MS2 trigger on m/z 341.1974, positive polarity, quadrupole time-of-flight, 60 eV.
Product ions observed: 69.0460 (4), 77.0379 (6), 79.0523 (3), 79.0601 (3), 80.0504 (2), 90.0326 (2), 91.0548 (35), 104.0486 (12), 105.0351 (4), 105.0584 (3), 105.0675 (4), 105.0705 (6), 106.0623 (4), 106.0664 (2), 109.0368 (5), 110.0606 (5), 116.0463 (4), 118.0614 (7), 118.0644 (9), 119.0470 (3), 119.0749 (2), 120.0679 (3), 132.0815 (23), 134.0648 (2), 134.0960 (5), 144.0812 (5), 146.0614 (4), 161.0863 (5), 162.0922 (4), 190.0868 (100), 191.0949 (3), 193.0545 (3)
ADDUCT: [M+H]+
NEUTRAL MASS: 340.1899
PRECURSOR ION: C19H25N4O2+
FRAGMENTS: 190.0868 C11H12NO2+; 132.0815 C9H10N+; 104.0486 C7H6N+
DIAGNOSTIC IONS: 105.0351 = benzoyl, 77.0379 = phenyl
FORMULA: C19H24N4O2
RDBE: 10
GROUPS: amide, aniline nitrogen, benzene ring, morpholine, imidazole
SMILES: n1(C2CCCC2NC(=O)c2ccc(N3CCOCC3)cc2)ccnc1
